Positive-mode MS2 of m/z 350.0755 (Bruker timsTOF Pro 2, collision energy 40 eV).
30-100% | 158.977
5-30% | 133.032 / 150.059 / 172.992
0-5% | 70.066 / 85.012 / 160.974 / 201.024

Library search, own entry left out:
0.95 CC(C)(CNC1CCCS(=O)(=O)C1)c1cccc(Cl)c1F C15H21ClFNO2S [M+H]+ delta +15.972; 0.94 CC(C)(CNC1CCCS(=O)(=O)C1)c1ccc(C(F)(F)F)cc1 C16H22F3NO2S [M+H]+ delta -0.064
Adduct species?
[M+H]+
What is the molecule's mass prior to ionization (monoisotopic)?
349.0670
Write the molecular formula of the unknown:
C15H21Cl2NO2S
Top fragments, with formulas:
172.992 C8H7Cl2+; 150.059 C5H12NO2S+; 133.032 C5H9O2S+
What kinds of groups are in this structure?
sulfone, secondary amine, benzene ring, aryl chloride
Translate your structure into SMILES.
c1(Cl)cc(C(C)(C)CNC2CCCS(=O)(=O)C2)ccc1Cl
